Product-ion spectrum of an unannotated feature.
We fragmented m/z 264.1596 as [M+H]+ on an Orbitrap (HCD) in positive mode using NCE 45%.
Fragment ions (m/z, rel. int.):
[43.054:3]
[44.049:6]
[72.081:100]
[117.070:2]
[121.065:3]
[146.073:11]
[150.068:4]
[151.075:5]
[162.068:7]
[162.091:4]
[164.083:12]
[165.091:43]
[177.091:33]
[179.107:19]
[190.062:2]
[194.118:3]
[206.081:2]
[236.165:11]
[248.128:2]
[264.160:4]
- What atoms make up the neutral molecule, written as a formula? C15H21NO3
- Give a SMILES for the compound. CCCN1CCc2cc(OC)c(OC)cc2CC1=O
